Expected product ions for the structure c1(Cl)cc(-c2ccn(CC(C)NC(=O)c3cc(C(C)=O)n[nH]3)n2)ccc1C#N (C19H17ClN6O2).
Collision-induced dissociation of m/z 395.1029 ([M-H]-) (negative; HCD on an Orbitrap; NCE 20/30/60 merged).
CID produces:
- +++, over 30%: 202.0174,395.1012
- ++, 5 to 30%: 192.0776,166.0407,139.0298,109.0405,184.0511
- +, up to 5%: 162.0670,115.0298
